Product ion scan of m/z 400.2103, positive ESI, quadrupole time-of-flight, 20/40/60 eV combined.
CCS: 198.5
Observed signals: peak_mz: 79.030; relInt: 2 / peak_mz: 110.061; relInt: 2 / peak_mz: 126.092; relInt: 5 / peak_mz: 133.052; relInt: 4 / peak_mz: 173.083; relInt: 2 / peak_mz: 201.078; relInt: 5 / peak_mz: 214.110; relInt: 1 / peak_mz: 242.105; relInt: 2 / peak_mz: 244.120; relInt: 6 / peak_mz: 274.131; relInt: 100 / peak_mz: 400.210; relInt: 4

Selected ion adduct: [M+H]+
Formula, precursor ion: C19H26N7O3+
m/z 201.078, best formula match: C10H9N4O+
Assign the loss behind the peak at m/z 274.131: C6H10N2O
Top-ranked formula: C19H25N7O3
Propose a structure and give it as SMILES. COC1(c2nc(-c3cnccn3)no2)CCN(Cc2nc(C(C)(C)C)no2)CC1
